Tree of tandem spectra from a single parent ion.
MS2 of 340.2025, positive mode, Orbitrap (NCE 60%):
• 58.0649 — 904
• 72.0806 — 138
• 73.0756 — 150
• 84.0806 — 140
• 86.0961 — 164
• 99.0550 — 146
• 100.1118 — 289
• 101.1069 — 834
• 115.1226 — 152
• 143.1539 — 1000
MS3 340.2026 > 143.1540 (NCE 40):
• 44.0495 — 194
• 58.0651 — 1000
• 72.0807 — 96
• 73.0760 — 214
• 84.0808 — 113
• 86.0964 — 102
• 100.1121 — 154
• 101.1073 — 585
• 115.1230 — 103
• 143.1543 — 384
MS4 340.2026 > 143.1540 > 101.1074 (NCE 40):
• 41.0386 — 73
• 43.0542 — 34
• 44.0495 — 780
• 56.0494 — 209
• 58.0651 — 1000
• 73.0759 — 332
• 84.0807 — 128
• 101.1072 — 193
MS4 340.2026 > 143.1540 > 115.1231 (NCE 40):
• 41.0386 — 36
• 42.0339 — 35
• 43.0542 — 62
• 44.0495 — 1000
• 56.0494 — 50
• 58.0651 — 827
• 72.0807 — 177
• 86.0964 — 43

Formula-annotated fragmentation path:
C17H27FN3O3+ -(C9H8FNO3)-> C8H19N2+ -(C3H6)-> C5H13N2+
C17H27FN3O3+ -(C9H8FNO3)-> C8H19N2+ -(C2H4)-> C6H15N2+
ADDUCT: [M+H]+
FORMULA: C17H26FN3O3
SMILES: Fc1cc(OC)c(OC)cc1NC(=O)N1CCCN(C(C)C)CC1
